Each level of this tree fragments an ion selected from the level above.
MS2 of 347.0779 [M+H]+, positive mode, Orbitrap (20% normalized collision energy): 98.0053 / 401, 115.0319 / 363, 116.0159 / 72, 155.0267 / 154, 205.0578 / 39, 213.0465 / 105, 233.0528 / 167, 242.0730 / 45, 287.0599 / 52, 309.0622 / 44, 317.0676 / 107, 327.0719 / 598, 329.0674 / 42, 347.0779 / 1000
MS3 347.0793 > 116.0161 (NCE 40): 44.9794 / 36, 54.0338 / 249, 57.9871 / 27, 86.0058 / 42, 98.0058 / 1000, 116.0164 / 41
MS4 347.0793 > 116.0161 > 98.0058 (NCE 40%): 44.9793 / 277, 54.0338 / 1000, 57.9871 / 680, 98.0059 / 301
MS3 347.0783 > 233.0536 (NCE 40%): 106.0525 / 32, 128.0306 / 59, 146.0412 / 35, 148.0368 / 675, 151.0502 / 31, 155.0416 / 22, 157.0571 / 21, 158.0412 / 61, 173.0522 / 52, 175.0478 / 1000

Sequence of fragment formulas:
C13H14F3N4O2S+ -(C4H6N2S)-> C9H8F3N2O2+
FORMULA: C13H13F3N4O2S
SMILES: C(=O)(Cn1nc(C(F)(F)F)c2c1CCOC2)NCc1nccs1
